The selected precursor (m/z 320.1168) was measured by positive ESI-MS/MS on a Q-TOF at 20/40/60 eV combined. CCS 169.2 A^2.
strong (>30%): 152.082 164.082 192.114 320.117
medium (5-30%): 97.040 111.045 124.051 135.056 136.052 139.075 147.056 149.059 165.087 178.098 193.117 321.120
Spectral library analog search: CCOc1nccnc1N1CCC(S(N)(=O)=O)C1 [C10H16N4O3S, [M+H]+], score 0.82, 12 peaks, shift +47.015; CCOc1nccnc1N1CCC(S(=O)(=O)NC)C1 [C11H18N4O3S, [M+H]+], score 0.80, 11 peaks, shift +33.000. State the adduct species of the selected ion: [M+H]+. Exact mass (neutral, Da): 319.1088. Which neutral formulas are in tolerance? C10H22FNO7S (-1.8 ppm), C16H18ClN3O2 (+2.4 ppm), C11H23F2NO3S2 (+2.4 ppm), C9H23ClFN5S2 (+8.7 ppm); 54 CHNOPSFCl formulas within 10 ppm. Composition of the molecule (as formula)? C16H18ClN3O2. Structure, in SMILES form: CCn1ccnc(N2CCC(Oc3ccccc3Cl)C2)c1=O.
